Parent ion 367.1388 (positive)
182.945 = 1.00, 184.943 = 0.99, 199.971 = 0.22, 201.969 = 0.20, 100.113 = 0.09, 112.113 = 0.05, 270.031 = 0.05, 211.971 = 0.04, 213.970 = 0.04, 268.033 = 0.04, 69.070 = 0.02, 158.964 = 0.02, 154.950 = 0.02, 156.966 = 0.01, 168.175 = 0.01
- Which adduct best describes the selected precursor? [M+H]+
- Mass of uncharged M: 366.1307
- Candidate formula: C18H27BrN2O
- Best-matching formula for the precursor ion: C18H28BrN2O+
- Structure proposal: CC1CCN(C(CNC(=O)c2ccccc2Br)C(C)C)CC1
- What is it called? 2-bromo-N-[3-methyl-2-(4-methylpiperidin-1-yl)butyl]benzamide
- Instrument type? Bruker timsTOF Pro 2
- Which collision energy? 40 eV
- Collision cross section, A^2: 179.2
